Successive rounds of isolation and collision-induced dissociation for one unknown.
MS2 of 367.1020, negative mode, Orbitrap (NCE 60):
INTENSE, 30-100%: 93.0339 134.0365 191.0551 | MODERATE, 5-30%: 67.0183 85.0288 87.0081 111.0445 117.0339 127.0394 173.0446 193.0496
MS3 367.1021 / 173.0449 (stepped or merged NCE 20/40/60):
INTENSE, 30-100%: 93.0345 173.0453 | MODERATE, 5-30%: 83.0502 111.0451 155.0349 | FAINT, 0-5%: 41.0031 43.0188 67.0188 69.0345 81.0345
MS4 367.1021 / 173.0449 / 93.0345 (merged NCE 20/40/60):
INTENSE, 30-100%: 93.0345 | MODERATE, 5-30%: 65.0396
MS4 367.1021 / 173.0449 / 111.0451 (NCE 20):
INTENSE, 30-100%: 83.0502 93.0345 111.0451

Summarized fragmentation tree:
C17H19O9-, minus C10H10O4 gives C7H9O5-, minus CH4O4 gives C6H5O-
C17H19O9-, minus C10H10O4 gives C7H9O5-, minus CH2O3 gives C6H7O2-
Precursor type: [M-H]-
Which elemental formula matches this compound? C17H20O9
Any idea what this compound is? 3-Feruloylquinic acid
Output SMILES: c1cc(O)c(OC)cc1C=CC(=O)OC1CC(O)(C(=O)O)CC(O)C1O
